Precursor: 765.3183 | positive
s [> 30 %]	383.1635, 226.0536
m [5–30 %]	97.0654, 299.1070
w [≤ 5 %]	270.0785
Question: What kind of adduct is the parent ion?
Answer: [2M+H]+
Question: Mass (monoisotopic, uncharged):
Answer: 382.1562
Question: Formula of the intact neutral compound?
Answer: C18H26N2O5S
Question: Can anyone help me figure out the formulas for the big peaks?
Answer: 383.1635 C18H27N2O5S+, 226.0536 C10H12NO3S+, 97.0654 C6H9O+
Question: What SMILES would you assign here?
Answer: CCNS(=O)(=O)c1ccc(C)c(C(=O)N2CCOC3(CCCOC3)C2)c1
Question: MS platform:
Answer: Bruker timsTOF Pro 2
Question: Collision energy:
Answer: 20/40/60 eV combined
Question: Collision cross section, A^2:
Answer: 253.5
